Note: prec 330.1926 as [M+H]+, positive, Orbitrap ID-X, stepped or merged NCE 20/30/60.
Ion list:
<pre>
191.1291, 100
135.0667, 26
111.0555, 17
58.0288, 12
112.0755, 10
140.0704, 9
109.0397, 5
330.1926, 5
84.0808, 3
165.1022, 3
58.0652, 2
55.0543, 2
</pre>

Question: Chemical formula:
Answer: C17H23N5O2
Question: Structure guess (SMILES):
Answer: CNC(=O)C1(c2nc(-c3ccc(NC(C)(C)C)cn3)no2)CCC1
